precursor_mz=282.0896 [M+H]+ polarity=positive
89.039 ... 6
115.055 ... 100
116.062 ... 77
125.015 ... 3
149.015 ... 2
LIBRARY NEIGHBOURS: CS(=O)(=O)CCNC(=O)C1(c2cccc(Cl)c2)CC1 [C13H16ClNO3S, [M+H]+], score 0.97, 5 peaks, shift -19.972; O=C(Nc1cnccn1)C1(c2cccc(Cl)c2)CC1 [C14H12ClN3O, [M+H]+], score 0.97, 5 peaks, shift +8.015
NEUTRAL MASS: 281.0819
CANDIDATE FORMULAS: C14H16ClNO3 (+1.6 ppm), C12H18ClF2NS (+2.4 ppm), C12H13ClFN5 (-7.2 ppm), C10H20NO4PS (-9.8 ppm); 32 CHNOPSFCl formulas within 10 ppm
FORMULA: C14H16ClNO3
DIAGNOSTIC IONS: 125.015 = chlorobenzyl
SMILES: CCN(CC(=O)O)C(=O)C1(c2cccc(Cl)c2)CC1
INSTRUMENT: Bruker timsTOF Pro 2
COLLISION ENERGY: 60 eV
CCS: 161.5
